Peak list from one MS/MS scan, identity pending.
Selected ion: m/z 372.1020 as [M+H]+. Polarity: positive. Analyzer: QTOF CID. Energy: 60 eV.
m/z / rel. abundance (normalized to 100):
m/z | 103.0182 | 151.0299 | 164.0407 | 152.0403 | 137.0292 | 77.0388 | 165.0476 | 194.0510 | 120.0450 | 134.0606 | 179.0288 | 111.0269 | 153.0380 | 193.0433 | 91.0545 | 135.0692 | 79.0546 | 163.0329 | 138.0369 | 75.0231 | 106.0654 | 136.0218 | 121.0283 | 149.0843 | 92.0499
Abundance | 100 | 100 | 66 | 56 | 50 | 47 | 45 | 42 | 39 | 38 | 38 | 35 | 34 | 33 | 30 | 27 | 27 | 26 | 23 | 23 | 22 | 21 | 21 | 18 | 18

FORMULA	C18H17N3O4S
NAME	4-({[4-(2,5-dimethylfuran-3-yl)-1,3-thiazol-2-yl]carbamoyl}methoxy)benzamide
SMILES	c1(C)oc(C)cc1-c1csc(NC(=O)COc2ccc(C(N)=O)cc2)n1
